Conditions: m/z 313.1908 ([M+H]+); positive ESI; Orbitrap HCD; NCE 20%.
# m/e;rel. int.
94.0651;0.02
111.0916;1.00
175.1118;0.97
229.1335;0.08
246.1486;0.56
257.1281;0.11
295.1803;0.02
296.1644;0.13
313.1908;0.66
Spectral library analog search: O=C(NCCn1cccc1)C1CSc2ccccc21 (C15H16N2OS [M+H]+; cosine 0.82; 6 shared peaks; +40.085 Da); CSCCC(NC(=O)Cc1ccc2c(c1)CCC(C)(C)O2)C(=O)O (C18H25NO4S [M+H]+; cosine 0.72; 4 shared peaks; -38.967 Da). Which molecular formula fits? C19H24N2O2. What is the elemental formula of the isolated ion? C19H25N2O2+. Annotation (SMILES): CC1(C)CCc2cc(CC(=O)NCCn3cccc3)ccc2O1.
